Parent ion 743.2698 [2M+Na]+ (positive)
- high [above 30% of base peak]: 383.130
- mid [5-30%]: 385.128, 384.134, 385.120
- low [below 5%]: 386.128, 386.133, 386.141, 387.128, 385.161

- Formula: C20H22ClFN2O
- Which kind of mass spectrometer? Bruker timsTOF Pro 2
- Collision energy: 20 eV
- CCS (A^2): 261.8
